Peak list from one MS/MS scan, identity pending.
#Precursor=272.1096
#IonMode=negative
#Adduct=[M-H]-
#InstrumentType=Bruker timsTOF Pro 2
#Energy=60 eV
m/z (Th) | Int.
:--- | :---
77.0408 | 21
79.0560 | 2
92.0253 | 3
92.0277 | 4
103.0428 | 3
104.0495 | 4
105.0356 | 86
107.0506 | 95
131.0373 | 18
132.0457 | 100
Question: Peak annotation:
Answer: 132.0457 C8H6NO-, 131.0373 C8H5NO-, 107.0506 C7H7O-, 104.0495 C7H6N-
Question: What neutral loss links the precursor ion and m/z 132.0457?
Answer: C8H9FO
Question: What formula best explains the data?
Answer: C16H16FNO2
Question: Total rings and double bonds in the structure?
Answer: 9
Question: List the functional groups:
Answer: amide, phenol, benzene ring, aryl fluoride
Question: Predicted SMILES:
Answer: Cc1ccc(O)c(C(=O)NCCc2ccc(F)cc2)c1
